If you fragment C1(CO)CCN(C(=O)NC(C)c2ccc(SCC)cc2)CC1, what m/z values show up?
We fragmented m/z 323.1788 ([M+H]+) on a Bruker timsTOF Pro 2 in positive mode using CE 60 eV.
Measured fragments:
peak_mz | 77.0386 | 91.0546 | 103.0542 | 104.0622 | 109.0109 | 135.0266 | 137.0418 | 165.0738
relative abundance | 16 | 33 | 49 | 65 | 39 | 100 | 48 | 23
CCS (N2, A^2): 185.8
